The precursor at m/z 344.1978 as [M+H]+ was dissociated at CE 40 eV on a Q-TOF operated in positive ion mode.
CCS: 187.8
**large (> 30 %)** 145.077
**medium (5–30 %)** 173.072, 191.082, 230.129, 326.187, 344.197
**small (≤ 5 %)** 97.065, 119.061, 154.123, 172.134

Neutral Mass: 343.1896
Fragments: 326.187 C19H24N3O2+, 230.129 C13H16N3O+, 173.072 C10H9N2O+, 172.134 C9H18NO2+, 145.077 C9H9N2+
Neutral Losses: H2O (water) to 326.187
Formula: C19H25N3O3
Rdbe: 9
Name: 1-{2-methyl-1,9-dioxa-4-azaspiro[5.5]undecan-4-yl}-2-{8-methylimidazo[1,2-a]pyridin-2-yl}ethan-1-one
Smiles: Cc1cccn2cc(CC(=O)N3CC(C)OC4(CCOCC4)C3)nc12
